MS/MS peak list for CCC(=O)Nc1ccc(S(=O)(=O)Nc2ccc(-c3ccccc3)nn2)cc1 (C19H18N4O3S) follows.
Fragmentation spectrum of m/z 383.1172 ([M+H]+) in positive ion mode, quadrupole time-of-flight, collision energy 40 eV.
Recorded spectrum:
92.0500 17
108.0450 55
143.0732 25
148.0762 100
156.0118 35
171.0795 27
172.0872 68
212.0384 12
